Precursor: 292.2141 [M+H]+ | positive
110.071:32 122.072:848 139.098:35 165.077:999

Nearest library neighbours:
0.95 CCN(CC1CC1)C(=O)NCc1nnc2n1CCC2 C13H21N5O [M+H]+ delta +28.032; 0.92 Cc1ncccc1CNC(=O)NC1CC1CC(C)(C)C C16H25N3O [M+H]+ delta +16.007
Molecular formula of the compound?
C15H25N5O
MS2 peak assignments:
165.077 C7H9N4O+, 139.098 C6H11N4+, 122.072 C6H8N3+
Candidate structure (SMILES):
CC1CC1CN(C(=O)NCc1nnc2n1CCC2)C(C)C
Which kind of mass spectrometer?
Bruker timsTOF Pro 2
Which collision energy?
40 eV
Collision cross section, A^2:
174.1
